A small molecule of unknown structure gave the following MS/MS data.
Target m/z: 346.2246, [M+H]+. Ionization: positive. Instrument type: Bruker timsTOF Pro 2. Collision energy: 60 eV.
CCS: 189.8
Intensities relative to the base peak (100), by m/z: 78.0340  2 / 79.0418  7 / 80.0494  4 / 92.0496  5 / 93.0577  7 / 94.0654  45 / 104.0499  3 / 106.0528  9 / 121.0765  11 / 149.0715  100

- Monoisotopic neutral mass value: 345.2165
- m/z 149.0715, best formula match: C8H9N2O+
- For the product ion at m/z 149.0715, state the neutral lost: C10H19N3O
- What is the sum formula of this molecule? C18H27N5O2
- Please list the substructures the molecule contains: amide, tertiary amine, aniline nitrogen, pyridine, piperidine, pyrrolidine
- Write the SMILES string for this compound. CN(C)c1ccc(C(=O)N2CCC(N3CCCC3C(N)=O)CC2)cn1
